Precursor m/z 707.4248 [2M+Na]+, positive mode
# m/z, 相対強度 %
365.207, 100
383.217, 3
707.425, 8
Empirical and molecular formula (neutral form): C18H26N6O. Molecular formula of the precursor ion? C36H52N12NaO2+. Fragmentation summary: 365.207 C18H26N6NaO+. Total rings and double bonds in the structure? 9. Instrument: Bruker timsTOF Pro 2. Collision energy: 20 eV. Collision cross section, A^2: 281.9.
